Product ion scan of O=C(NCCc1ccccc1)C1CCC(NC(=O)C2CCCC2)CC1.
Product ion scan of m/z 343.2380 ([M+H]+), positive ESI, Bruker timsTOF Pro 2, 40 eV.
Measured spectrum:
69.070|15 C5H9+
81.070|8 C6H9+
105.070|59 C8H9+
122.097|17 C8H12N+
126.092|100 C7H12NO+
148.076|11 C9H10NO+
229.170|21 C15H21N2+
230.154|19 C15H20NO+
CCS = 189.1
